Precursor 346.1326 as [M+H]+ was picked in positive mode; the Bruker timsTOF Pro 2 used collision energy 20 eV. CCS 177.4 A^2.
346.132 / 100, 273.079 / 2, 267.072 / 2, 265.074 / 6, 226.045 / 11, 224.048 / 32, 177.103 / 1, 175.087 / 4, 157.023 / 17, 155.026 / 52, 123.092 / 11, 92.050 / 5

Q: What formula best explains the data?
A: C18H20ClN3O2
Q: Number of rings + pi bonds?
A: 10
Q: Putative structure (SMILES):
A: COc1ccc(Cl)c(CNC2CC(=O)N(C)C2c2cccnc2)c1
